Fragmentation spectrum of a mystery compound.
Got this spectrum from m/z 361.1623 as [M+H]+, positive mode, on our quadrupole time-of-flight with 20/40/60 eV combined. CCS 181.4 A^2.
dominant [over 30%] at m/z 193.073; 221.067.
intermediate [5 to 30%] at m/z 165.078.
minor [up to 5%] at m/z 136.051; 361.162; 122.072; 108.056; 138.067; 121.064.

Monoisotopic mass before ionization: 360.1546
Formula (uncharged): C16H20N6O4
Suggested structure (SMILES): C(C(=O)NC1CCN(C2CC2)C1=O)n1c(=O)c2c(ncn2C)n(C)c1=O
Proposed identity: N-(1-cyclopropyl-2-oxopyrrolidin-3-yl)-2-(3,7-dimethyl-2,6-dioxo-2,3,6,7-tetrahydro-1H-purin-1-yl)acetamide
